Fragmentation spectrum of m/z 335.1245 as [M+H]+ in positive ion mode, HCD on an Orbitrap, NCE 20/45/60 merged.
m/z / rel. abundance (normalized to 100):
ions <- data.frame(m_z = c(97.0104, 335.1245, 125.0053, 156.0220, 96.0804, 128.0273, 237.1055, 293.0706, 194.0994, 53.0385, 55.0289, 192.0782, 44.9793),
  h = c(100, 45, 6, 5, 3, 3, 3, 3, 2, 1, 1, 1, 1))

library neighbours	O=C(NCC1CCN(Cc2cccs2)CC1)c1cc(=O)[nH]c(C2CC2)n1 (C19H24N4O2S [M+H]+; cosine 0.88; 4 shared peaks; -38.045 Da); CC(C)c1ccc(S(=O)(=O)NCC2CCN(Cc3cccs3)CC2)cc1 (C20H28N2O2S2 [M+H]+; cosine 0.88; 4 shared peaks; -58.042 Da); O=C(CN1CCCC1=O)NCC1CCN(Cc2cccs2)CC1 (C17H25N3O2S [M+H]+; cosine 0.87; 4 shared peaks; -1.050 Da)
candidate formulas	C17H22N2OS2 (-0.4 ppm), C16H24ClFO2S (+0.8 ppm), C16H18N2O6 (+2.2 ppm), C9H16ClFN10O (-2.7 ppm), C17H16F6 (+4.8 ppm); 39 CHNOPSFCl formulas within 5 ppm
formula	C17H22N2OS2
fragments	125.0053 C6H5OS+, 97.0104 C5H5S+, 96.0804 C6H10N+
smiles	c1(CN2CCC(CNC(=O)c3cc(C)cs3)CC2)ccsc1
